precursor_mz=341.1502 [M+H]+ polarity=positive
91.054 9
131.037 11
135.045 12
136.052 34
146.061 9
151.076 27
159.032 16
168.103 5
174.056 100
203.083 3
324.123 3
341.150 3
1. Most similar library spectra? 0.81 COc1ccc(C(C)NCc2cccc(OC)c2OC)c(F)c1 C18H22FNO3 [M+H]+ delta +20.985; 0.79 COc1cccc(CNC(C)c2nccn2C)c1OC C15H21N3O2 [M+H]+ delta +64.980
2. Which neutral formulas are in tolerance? C19H26ClFS (+0.4 ppm), C19H20N2O4 (+1.8 ppm), C14H26F2N2OS2 (-7.5 ppm); 60 CHNOPSFCl formulas within 10 ppm
3. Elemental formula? C19H20N2O4
4. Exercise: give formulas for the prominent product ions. 174.056 C10H8NO2+; 151.076 C9H11O2+; 136.052 C8H8O2+
5. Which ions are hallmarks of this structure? 91.054 = benzyl/tropylium
6. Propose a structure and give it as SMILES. COc1ccc2[nH]cc(C(=O)NCc3cccc(OC)c3OC)c2c1
7. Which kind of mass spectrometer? Bruker timsTOF Pro 2
8. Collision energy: 20/40/60 eV combined
9. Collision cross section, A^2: 183.8
